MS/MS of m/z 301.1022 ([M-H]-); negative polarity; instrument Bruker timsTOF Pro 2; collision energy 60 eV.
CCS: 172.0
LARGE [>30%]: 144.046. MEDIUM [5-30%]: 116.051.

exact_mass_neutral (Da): 302.1089. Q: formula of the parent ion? C16H17N2O2S-. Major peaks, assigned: 144.046 C9H6NO-; 116.051 C8H6N-. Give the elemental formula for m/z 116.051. C8H6N-. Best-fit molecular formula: C16H18N2O2S. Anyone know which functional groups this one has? amide; thioether; benzene ring; pyridine. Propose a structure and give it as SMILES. CC1(C)CN(C(=O)c2cc3ccccc3c(=O)[nH]2)CCS1.
